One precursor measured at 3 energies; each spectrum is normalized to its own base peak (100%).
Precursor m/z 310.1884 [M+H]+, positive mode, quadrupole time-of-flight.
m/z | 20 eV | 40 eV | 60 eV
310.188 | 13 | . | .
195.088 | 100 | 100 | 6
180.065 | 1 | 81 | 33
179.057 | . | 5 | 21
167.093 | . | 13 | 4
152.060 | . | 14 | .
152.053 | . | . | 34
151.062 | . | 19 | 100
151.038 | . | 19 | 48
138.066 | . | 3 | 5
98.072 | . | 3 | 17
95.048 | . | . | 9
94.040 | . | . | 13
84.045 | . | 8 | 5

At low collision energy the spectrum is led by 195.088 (C8H11N4O2+); at high energy, 151.062 (C6H7N4O+) takes over.
Major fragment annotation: 195.088 C8H11N4O2+; 179.057 C7H7N4O2+; 167.093 C7H11N4O+; 151.062 C6H7N4O+; 98.072 C4H8N3+; 94.040 C4H4N3+
What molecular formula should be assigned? C14H23N5O3
2D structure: COc1ncnc(N(C)C)c1NC(=O)N1CC(C)OC(C)C1
